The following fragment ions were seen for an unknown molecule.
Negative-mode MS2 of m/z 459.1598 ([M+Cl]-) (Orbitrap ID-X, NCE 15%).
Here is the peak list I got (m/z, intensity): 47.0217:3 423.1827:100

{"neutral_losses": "ClH (hydrogen chloride) to 423.1827", "formula": "C26H24N4O2", "smiles": "COCCn1c(C(=O)NC(c2ccccc2)c2nc3ccccc3[nH]2)cc2ccccc21"}
